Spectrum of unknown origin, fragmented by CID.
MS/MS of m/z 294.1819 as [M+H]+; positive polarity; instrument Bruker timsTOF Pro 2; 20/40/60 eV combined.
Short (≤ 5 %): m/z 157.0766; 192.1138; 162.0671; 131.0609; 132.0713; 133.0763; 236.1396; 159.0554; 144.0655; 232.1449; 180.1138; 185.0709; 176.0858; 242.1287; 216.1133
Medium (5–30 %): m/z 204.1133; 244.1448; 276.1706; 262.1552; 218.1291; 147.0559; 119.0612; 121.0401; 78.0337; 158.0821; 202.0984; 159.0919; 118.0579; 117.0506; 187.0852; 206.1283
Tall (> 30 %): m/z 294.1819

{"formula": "C15H23N3O3", "smiles": "CCCNC(=O)c1ccc(N2CC(OC)CC2CO)nc1"}
